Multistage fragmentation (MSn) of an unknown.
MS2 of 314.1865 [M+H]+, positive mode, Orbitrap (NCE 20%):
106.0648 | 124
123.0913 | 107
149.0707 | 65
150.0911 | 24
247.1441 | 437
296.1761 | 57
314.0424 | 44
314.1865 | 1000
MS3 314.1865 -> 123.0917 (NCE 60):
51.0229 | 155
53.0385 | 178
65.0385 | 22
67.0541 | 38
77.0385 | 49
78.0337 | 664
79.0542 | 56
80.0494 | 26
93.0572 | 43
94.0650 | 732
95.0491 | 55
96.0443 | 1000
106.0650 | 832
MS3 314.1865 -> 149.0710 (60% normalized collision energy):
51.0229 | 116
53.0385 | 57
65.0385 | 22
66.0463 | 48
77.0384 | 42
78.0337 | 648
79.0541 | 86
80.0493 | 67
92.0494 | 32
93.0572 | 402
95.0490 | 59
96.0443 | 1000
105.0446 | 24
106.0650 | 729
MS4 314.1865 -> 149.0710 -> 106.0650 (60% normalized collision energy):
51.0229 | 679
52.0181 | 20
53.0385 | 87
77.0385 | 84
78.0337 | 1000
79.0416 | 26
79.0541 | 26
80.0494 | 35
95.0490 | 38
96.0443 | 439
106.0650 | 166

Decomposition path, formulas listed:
C18H24N3O2+ -(C11H13NO2)-> C7H11N2+
C18H24N3O2+ -(C10H15NO)-> C8H9N2O+ -(CHNO)-> C7H8N+
- Molecular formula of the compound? C18H23N3O2
- Proper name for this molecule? EiM08-39196
- Inferred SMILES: O=C(CC1(n2cccc2)CCOCC1)NCCc1ccccn1
